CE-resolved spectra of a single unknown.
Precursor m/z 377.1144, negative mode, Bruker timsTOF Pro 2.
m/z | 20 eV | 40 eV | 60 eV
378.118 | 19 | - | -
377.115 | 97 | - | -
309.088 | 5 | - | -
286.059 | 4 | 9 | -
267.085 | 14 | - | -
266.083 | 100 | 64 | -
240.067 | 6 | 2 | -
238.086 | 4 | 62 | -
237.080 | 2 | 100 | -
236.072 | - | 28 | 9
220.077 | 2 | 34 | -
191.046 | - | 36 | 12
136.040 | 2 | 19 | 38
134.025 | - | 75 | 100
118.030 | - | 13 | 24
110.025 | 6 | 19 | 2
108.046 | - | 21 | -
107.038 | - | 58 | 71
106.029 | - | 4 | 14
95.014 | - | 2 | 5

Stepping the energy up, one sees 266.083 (C16H12NO3-) lose its lead to 134.025 (C7H4NO2-).
ADDUCT	[M-H]-
FRAGMENTS	266.083 C16H12NO3-; 238.086 C15H12NO2-; 236.072 C15H10NO2-; 220.077 C15H10NO-; 191.046 C9H7N2O3-; 136.040 C7H6NO2-; 134.025 C7H4NO2-; 118.030 C7H4NO-
FORMULA	C21H18N2O5
SMILES	O=C(NC(Cc1ccccc1)C(=O)Nc1ccc2c(c1)OCO2)c1ccco1
